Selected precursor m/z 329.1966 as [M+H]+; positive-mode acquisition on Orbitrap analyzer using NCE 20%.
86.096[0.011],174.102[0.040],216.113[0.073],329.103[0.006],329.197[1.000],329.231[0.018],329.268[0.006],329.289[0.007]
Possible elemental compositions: C13H25ClN8 (+0.8 ppm), C18H24N4O2 (-1.8 ppm), C11H24N10S (-3.9 ppm); 17 CHNOPSFCl formulas within 5 ppm. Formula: C18H24N4O2. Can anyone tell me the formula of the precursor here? C18H25N4O2+. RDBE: 9. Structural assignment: Cc1cc(C)c(C#N)c(N2CCOC(C(=O)N3CCCCC3)C2)n1.
